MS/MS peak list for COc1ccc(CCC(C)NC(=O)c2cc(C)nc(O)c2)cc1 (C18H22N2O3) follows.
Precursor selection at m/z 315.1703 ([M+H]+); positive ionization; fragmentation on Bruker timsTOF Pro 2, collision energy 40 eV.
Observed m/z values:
x = 77.0397; relInt = 2.3; ann = C6H5+ / x = 84.0454; relInt = 2.5; ann = C4H6NO+ / x = 91.0550; relInt = 3.0; ann = C7H7+ / x = 107.0610; relInt = 3.0; ann = C6H7N2+ / x = 108.0451; relInt = 5.5; ann = C6H6NO+ / x = 121.0656; relInt = 100.0; ann = C8H9O+ / x = 125.0719; relInt = 8.5; ann = C6H9N2O+ / x = 135.0561; relInt = 12.2; ann = C7H7N2O+
x = 136.0400; relInt = 8.8; ann = C7H6NO2+ / x = 153.0666; relInt = 19.6; ann = C7H9N2O2+
Collision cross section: 170.9
